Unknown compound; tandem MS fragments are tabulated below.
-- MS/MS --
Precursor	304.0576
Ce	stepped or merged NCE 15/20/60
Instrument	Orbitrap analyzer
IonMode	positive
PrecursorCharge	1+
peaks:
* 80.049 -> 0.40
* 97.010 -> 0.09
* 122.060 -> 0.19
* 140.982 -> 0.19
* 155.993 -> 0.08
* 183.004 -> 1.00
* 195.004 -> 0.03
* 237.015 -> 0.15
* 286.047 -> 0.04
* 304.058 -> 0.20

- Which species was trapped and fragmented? [M+H]+
- Formula: C14H13N3OS2
- Molecular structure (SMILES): O=C(CCn1cccc1)Nc1nc(-c2cccs2)cs1
